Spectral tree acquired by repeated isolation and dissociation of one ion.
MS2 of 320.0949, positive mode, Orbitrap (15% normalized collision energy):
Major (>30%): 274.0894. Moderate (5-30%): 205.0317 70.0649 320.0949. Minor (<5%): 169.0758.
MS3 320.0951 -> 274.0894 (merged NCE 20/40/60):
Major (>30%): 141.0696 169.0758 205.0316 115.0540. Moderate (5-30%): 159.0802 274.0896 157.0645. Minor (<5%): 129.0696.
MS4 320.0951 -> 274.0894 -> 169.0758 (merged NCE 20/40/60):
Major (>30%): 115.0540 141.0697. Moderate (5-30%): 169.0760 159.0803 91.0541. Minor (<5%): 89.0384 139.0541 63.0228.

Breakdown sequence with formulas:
C16H18NO4S+ -(CH2O2)-> C15H16NO2S+
Ion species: [M+H]+
Assigned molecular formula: C16H17NO4S
Assigned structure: Cc1ccc(S(=O)(=O)N2CCCC2C(=O)O)c2ccccc12
Structure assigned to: 1-[(4-methyl-1-naphthyl)sulfonyl]proline
